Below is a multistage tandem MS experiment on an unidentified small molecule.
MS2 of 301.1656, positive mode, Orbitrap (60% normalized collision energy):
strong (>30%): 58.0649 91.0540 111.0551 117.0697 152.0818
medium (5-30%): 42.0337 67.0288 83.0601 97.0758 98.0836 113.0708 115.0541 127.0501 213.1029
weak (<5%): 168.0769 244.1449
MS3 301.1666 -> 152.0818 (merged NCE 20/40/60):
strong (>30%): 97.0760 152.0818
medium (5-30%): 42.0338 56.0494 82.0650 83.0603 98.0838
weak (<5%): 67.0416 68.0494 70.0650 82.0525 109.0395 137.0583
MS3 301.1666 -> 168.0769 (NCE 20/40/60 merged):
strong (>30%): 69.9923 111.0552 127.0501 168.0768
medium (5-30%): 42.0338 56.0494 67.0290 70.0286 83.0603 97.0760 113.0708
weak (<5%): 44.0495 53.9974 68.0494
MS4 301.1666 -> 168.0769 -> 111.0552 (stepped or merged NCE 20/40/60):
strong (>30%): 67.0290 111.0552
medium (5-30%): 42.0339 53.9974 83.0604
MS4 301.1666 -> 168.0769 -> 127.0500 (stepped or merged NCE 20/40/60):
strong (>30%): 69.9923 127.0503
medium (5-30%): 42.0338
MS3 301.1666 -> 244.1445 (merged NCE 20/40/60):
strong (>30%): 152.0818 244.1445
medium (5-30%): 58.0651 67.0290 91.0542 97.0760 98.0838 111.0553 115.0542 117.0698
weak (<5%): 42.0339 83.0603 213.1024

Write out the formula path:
C16H21N4O2+ -(C9H11NO)-> C7H10N3O+
C16H21N4O2+ -(C9H11N)-> C7H10N3O2+ -(C2H3NO)-> C5H7N2O+
C16H21N4O2+ -(C9H11N)-> C7H10N3O2+ -(C2H3N)-> C5H7N2O2+
C16H21N4O2+ -(C2H3NO)-> C14H18N3O+
Precursor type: [M+H]+. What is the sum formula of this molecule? C16H20N4O2. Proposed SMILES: Cc1nonc1C(=O)N1CCN(C)C(Cc2ccccc2)C1.
